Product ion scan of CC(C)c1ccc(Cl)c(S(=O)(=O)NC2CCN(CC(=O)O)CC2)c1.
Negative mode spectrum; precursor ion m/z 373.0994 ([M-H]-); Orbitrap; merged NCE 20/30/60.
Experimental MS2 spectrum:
1) 373.099 100 [C16H22ClN2O4S-]
2) 329.109 43 [C15H22ClN2O2S-]
3) 293.133 7 [C15H21N2O2S-]
4) 272.051 7 [C12H15ClNO2S-]
5) 265.147 4
6) 232.020 41 [C9H11ClNO2S-]
7) 168.058 8
8) 132.081 5
9) 77.965 6 [NO2S-]
10) 64.970 7 [HO2S-]
11) 63.962 29 [O2S-]
